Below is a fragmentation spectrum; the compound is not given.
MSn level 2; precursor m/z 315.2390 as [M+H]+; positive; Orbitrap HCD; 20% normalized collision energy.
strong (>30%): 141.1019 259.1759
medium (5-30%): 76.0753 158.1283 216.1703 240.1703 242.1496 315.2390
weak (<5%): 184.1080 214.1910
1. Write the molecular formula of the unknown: C15H30N4O3
2. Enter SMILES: COCCNC(=O)NCC1CCN(C(=O)NC(C)(C)C)CC1
